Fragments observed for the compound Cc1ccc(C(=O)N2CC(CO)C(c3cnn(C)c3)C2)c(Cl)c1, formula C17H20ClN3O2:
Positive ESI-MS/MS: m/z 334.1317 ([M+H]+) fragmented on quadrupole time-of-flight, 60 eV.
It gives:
    153.011 77
    125.016 100
    99.000 13
    95.061 4
    89.039 23
